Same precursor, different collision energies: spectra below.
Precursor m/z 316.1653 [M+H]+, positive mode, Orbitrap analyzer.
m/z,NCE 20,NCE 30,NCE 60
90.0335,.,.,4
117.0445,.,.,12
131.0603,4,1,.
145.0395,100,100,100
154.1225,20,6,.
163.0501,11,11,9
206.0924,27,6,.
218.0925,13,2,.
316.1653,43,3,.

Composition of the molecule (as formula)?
C17H21N3O3
Molecular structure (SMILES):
O=C(c1ccc2cccnn12)N1CCOC2(CCOCC2)CC1
